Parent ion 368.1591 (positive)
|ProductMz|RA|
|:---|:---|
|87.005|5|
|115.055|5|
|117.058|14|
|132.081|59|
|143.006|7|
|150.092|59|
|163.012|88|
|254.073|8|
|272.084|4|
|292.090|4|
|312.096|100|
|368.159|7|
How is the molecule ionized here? [M+H]+
State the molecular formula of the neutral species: C18H20F3N3O2
Neutral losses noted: C4H8 (butene) to 312.096
SMILES: CC(C)(C)n1ncc(C(=O)N2CC(CO)c3ccccc32)c1C(F)(F)F
Instrument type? Bruker timsTOF Pro 2
Energy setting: 20/40/60 eV combined
CCS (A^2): 178.9
